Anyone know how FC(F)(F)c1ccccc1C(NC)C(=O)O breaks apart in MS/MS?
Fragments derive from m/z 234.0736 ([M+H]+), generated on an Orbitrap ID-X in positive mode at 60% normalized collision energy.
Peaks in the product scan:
m/z 91.054 | 92 = C7H7+; 107.029 | 263 = C7H4F+; 116.049 | 73 = C8H6N+; 118.065 | 28 = C8H8N+; 127.035 | 999 = C7H5F2+; 128.049 | 35 = C9H6N+; 132.044 | 37 = C8H6NO+; 134.039 | 39; 136.055 | 47; 141.051 | 222 = C8H7F2+; 146.060 | 47 = C9H8NO+; 148.055 | 86 = C9H7FN+; 149.063 | 144 = C9H8FN+; 155.030 | 259 = C8H5F2O+; 168.062 | 760 = C9H8F2N+
